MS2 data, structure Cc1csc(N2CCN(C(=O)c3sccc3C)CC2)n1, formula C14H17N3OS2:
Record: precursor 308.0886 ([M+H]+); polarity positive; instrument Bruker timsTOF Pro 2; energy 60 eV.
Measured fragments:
Tall:
125.0059
Medium:
97.0110, 127.0017
